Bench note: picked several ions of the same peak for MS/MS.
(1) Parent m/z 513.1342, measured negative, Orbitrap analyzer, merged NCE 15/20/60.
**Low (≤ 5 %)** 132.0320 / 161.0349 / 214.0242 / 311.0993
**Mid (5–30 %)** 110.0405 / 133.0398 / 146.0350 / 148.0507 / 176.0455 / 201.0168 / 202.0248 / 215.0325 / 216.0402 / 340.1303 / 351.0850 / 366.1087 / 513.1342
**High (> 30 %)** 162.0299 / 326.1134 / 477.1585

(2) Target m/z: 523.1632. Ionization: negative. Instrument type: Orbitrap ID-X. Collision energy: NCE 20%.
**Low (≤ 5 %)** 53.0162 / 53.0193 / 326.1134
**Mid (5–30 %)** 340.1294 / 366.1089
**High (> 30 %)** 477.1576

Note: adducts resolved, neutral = 478.1648 from 513.1342 as [M+Cl]-, 478.1650 from 523.1632 as [M+HCOO]-.
{"formula": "C25H23FN4O5", "fragments": "from the [M+Cl]- precursor, 477.1585 C25H22FN4O5-, 366.1087 C19H16N3O5-, 326.1134 C17H16N3O4-, 202.0248 C9H4N3O3-, 110.0405 C6H5FN-", "smiles": "COc1ccc(CCn2c(=O)c3ncccc3n(CC(=O)Nc3ccc(F)cc3)c2=O)cc1OC"}
